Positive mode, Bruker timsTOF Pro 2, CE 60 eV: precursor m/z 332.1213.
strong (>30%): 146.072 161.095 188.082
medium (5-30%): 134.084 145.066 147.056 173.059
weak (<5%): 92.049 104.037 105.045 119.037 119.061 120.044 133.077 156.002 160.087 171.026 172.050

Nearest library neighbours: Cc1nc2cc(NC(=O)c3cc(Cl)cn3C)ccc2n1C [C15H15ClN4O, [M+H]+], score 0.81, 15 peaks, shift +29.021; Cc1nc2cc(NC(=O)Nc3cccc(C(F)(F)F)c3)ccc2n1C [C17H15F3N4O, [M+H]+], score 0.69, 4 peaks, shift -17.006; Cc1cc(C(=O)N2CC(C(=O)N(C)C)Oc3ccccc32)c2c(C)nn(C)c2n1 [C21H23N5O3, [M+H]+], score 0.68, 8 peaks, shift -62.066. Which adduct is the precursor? [M+H]+. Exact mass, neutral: 331.1132. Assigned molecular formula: C17H15F2N3O2. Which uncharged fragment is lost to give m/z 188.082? C7H6F2O. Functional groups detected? amide; methoxy; benzene ring; imidazole; aryl fluoride. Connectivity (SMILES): c1(F)ccc(F)c(OC)c1C(=O)Nc1ccc2c(c1)nc(C)n2C.
